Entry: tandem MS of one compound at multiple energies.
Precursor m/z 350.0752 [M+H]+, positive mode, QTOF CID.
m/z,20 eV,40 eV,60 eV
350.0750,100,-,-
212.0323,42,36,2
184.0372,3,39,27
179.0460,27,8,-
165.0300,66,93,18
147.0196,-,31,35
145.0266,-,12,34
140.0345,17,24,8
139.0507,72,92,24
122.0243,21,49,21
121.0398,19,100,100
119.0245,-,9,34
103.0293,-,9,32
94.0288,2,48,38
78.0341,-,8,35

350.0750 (C16H11F3N3O3+) dominates at low energy and 121.0398 (C6H5N2O+) at high energy.
Molecular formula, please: C16H10F3N3O3
Identify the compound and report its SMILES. O=C(Nc1cc(-c2ccc(C(F)(F)F)cc2)no1)c1cc[nH]c(=O)c1
